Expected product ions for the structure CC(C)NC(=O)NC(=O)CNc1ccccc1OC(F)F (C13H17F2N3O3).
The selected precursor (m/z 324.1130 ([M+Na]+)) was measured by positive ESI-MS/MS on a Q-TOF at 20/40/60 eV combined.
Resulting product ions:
199.049 159
238.099 78 C11H13FN3O2+
239.060 82 C9H10F2N2NaO2+
265.040 999 C10H8F2N2NaO3+
324.114 696 C13H17F2N3NaO3+
Ion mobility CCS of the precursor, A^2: 175.8
